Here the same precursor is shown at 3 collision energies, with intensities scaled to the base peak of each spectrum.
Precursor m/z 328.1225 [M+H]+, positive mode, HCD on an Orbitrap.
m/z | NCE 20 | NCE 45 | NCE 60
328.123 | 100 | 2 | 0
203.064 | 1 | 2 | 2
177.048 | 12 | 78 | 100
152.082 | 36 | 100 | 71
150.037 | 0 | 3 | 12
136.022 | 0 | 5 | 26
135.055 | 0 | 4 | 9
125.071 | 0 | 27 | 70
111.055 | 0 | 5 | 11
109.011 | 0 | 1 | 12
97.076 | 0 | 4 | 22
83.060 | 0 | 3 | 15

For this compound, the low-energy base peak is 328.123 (C16H18N5OS+) and the high-energy base peak is 177.048 (C9H9N2S+).
FORMULA: C16H17N5OS
SMILES: N1(c2nccnc2OC)CCN(c2nsc3ccccc23)CC1
